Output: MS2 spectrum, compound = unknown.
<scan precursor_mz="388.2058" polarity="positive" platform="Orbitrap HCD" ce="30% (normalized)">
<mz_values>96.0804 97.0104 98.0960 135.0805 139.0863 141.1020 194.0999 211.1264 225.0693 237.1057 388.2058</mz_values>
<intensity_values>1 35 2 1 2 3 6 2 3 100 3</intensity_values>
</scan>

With [M+H]+ as the ion type, we get M = 388.2058 - 1.0073 = 387.1985.
Exam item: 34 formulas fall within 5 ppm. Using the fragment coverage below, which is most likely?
C21H29N3O2S +1.2 ppm, 100%
C13H25N9O5 +1.7 ppm, 77%
C18H30FN3O3S -1.7 ppm, 100%
C11H27F2N9O2S +2.3 ppm, 93%
C16H30ClN7S +3.4 ppm, 96%
Tied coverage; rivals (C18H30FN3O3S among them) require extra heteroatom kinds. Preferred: C21H29N3O2S, +1.2 ppm, RDBE 9.
Can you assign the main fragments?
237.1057 C12H17N2OS+, loss of C9H13NO
194.0999 C11H16NS+, loss of C10H14N2O2
141.1020 C7H13N2O+, loss of C14H17NOS
97.0104 C5H5S+, loss of C16H25N3O2
Record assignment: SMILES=COc1ccc(CCNC(=O)NCC2CCN(Cc3ccsc3)CC2)cc1; formula=C21H29N3O2S
